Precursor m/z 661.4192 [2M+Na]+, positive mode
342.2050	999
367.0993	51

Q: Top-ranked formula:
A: C19H29NO3
Q: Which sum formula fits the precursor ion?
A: C38H58N2NaO6+
Q: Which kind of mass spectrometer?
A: Bruker timsTOF Pro 2
Q: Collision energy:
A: 20 eV
Q: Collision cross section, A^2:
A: 248.0
